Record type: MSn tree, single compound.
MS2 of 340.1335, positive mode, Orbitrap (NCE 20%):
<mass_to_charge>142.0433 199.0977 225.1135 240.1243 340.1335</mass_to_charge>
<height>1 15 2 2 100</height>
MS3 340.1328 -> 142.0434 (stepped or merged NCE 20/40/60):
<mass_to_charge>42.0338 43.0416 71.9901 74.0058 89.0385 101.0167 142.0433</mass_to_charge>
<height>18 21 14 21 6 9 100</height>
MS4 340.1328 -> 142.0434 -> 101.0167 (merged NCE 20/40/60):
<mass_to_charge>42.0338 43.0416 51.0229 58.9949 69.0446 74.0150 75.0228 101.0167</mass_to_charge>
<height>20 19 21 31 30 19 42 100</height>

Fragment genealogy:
C16H18N7S+ -(C11H10N4)-> C5H8N3S+ -(C2H3N)-> C3H5N2S+
Which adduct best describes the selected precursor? [M+H]+
Elemental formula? C16H17N7S
Tentative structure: Cc1nsc(N2CCN(c3ccc(-c4cccnc4)nn3)CC2)n1
